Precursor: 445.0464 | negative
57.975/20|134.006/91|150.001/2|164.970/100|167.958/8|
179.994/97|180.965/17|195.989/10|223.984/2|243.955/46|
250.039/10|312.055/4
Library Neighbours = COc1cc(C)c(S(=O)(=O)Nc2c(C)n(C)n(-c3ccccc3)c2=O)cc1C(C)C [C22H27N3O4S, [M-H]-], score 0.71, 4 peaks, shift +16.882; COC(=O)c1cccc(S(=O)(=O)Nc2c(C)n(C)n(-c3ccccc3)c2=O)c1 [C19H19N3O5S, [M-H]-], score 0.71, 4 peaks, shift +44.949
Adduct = [M-H]-
Formula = C19H18N4O3S3
Precursor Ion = C19H17N4O3S3-
Fragments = 243.955 C8H6NO2S3-, 167.958 C6H2NOS2-
Smiles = CSc1nc2ccc(S(=O)(=O)Nc3c(C)n(C)n(-c4ccccc4)c3=O)cc2s1
Instrument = Orbitrap ID-X
Collision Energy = NCE 60
